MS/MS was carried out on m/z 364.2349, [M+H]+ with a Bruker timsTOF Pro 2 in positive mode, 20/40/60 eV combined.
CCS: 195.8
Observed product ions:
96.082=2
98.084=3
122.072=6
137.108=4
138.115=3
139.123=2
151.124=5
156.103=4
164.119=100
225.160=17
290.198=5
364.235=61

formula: C18H29N5O3
groups: amide; lactam; tertiary amine; piperazine; pyrazole
smiles: CCOCC(=O)N1CCN(C2CCCN(c3cc(C)nn3C)C2=O)CC1
